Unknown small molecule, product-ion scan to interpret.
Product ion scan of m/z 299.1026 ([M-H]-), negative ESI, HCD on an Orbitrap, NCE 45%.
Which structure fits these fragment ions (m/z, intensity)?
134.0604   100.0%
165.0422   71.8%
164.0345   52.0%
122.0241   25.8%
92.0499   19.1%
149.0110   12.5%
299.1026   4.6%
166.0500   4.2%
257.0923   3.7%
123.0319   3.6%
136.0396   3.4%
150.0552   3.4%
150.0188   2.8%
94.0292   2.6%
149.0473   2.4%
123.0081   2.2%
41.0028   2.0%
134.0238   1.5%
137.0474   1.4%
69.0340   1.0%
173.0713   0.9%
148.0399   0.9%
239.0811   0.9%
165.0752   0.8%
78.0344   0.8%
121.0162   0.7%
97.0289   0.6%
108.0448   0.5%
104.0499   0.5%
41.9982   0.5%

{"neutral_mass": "300.1110", "precursor_ion": "C16H15N2O4-", "fragments": "257.0923 C14H13N2O3-, 166.0500 C8H8NO3-, 165.0422 C8H7NO3-, 164.0345 C8H6NO3-, 149.0110 C7H3NO3-, 134.0604 C8H8NO-, 122.0241 C6H4NO2-, 92.0499 C6H6N-", "neutral_losses": "C2H2O (ketene) to 257.0923", "formula": "C16H16N2O4", "rdbe": "10", "groups": "amide, phenol, benzene ring", "smiles": "c1(NC(C)=O)ccc(Oc2ccc(NC(C)=O)cc2)c(O)c1"}
